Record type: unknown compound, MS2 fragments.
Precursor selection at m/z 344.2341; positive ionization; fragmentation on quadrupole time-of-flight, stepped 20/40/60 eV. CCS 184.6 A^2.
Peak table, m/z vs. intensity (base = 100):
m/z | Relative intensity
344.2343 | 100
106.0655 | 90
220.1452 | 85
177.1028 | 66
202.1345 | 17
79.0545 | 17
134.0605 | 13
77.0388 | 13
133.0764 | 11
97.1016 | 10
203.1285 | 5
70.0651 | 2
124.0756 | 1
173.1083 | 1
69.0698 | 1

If [M+H]+ is correct, the neutral compound is 344.2341 - 1.0073 = 343.2268 Da.
10 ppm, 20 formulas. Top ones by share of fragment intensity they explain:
C13H29N9S +0.5 ppm, 43%
C20H29N3O2 +2.5 ppm, 98%
C15H30ClN7 +5.0 ppm, 85%
C13H26FN9O +7.0 ppm, 93%
C15H27F2N7 -8.1 ppm, 43%
Chosen: C20H29N3O2. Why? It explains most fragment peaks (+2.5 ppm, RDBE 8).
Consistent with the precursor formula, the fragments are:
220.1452 C12H18N3O+, loss of C8H12O
202.1345 C12H16N3+, loss of C8H14O2
177.1028 C10H13N2O+, loss of C10H17NO
106.0655 C7H8N+, loss of C13H22N2O2
79.0545 C6H7+, loss of C14H23N3O2
Fragment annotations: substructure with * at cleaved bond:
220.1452 *N1CCN(C(=O)c2ccc(C)c(C)n2)CC1
106.0655 *c1ccc(C)c(C)n1
Hence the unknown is c1cc(C(=O)N2CCN(C(=O)CC3CCCCC3)CC2)nc(C)c1C, corresponding to C20H29N3O2.
